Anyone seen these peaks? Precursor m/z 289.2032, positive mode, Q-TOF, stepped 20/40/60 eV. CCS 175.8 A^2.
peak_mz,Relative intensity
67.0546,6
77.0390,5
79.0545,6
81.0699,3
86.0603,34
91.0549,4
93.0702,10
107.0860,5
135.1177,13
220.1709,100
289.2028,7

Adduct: [M+H]+
Formula: C16H24N4O
Fragments: 220.1709 C14H22NO+; 135.1177 C10H15+; 86.0603 C4H8NO+
Rdbe: 7
Groups: amide
Smiles: O=C(CCCn1cncn1)NC1CC2CC1C1CCCC21
Name: 4-(1H-1,2,4-triazol-1-yl)-N-{tricyclo[5.2.1.0,2,6]decan-8-yl}butanamide
